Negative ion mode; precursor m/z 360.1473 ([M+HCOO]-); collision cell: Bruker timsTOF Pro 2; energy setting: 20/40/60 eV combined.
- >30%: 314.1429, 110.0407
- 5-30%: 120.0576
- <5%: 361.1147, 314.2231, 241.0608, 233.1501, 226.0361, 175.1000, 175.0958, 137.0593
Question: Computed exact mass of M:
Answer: 315.1495
Question: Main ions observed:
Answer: 314.1429 C16H17FN5O-; 110.0407 C6H5FN-
Question: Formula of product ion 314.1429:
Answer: C16H17FN5O-
Question: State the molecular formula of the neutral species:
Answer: C16H18FN5O
Question: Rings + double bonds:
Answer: 10
Question: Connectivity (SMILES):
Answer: c1cc(F)ccc1NC1CCN(C(=O)c2nccnc2N)CC1
